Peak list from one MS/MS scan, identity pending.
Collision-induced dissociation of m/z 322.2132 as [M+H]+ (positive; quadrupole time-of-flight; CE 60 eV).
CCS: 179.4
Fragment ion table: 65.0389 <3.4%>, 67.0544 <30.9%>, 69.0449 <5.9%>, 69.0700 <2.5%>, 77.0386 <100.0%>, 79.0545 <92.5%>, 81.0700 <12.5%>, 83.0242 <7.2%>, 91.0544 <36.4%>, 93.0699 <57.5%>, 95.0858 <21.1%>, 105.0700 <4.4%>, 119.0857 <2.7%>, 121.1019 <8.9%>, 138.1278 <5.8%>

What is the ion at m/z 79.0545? C6H7+
Proposed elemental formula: C17H27N3O3
Annotation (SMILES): CCOC1CC(NC(=O)CCc2nc(C)no2)C12CCCCC2
